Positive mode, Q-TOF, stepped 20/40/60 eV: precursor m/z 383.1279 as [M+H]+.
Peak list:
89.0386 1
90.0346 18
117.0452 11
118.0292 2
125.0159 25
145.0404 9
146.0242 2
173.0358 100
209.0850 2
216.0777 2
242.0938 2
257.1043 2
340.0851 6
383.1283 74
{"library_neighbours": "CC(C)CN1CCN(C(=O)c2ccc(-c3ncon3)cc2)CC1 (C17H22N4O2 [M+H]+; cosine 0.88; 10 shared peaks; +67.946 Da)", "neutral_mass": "382.1197", "candidate_formulas": "C20H19ClN4O2 (+2.5 ppm), C19H19N4O3P (+3.0 ppm), C15H27ClF4S2 (+7.2 ppm); 147 CHNOPSFCl formulas within 10 ppm", "formula": "C20H19ClN4O2", "fragments": "340.0851 C18H15ClN3O2+; 145.0404 C8H5N2O+; 125.0159 C7H6Cl+; 117.0452 C7H5N2+; 90.0346 C6H4N+", "diagnostic_ions": "125.0159 = chlorobenzyl", "smiles": "O=C(c1ccc(-c2ncon2)cc1)N1CCN(Cc2cccc(Cl)c2)CC1", "name": "1-[(3-chlorophenyl)methyl]-4-[4-(1,2,4-oxadiazol-3-yl)benzoyl]piperazine"}
